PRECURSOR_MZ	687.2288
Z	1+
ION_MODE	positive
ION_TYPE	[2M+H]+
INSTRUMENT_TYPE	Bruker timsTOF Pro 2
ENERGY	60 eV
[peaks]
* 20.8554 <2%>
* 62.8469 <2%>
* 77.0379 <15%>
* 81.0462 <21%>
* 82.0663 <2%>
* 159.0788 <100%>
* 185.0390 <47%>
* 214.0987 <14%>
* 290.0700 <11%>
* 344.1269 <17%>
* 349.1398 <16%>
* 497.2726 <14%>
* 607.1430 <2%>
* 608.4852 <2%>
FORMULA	C16H17N5O2S
DIAGNOSTIC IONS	77.0379 = phenyl
SMILES	c1(S(=O)(=O)Nc2cc(-c3ccccc3)n[nH]2)cnn(C2CCC2)c1
NAME	1-cyclobutyl-N-(3-phenyl-1H-pyrazol-5-yl)-1H-pyrazole-4-sulfonamide
